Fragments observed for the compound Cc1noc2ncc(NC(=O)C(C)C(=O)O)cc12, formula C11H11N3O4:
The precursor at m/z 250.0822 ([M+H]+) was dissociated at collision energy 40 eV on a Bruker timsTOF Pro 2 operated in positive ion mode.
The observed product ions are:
STRONG | 107.025 / 135.019 / 176.046 [C8H6N3O2+]
MEDIUM | 119.061 / 120.056 [C6H6N3+] / 121.040 [C6H5N2O+] / 135.056 [C7H7N2O+] / 150.067 [C7H8N3O+]
CCS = 157.2
